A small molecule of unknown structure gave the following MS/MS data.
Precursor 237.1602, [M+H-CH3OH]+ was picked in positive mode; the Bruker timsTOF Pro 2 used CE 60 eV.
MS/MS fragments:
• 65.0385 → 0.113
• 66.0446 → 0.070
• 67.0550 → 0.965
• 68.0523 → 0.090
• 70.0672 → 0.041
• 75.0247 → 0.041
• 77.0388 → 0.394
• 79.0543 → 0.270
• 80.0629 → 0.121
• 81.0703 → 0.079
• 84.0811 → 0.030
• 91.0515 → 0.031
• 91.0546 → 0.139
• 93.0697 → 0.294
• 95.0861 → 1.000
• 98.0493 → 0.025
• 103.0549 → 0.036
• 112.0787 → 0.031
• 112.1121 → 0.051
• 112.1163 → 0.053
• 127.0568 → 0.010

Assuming [M+H-CH3OH]+, what neutral mass results? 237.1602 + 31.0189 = 268.1791 Da.
Exam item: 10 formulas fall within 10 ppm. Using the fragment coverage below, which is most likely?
C7H24N8OS -0.9 ppm, 34%
C14H24N2O3 +1.7 ppm, 94%
C11H25FN2O4 -2.6 ppm, 5%
C8H25N6O2P +5.5 ppm, 61%
C7H21FN8O2 +7.4 ppm, 46%
The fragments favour C14H24N2O3 (+1.7 ppm; RDBE 4).
Explaining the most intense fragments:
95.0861 C7H11+, loss of C6H10N2O2
93.0697 C7H9+, loss of C6H12N2O2
79.0543 C6H7+, loss of C7H14N2O2
77.0388 C6H5+, loss of C7H16N2O2
67.0550 C5H7+, loss of C8H14N2O2
Give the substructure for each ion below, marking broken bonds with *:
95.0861 *CC1(*)CCCCC1
93.0697 *CC1(*)CCCCC1
79.0543 *C1(*)CCCCC1
67.0550 *CCCCC*
Assigned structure C=CC(C)NC(=O)NCC1(C(=O)OC)CCCCC1; molecular formula C14H24N2O3.
Stereochemistry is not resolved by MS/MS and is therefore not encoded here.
